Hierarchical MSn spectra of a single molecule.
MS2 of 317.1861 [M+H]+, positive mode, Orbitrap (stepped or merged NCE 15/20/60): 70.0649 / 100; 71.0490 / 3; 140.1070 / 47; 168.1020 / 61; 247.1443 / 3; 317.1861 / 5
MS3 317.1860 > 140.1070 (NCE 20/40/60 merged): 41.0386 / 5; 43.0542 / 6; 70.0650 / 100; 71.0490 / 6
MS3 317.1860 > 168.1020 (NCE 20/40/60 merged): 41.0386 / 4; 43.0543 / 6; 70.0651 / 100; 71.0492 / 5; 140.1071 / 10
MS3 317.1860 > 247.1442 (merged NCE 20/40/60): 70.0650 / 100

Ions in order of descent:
C18H25N2O3+ -(C10H11NO2)-> C8H14NO+
C18H25N2O3+ -(C9H11NO)-> C9H14NO2+
C18H25N2O3+ -(C4H6O)-> C14H19N2O2+
1. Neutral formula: C18H24N2O3
2. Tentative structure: N(C(=O)C1CCCN1C(=O)CCC)C1COc2ccccc2C1
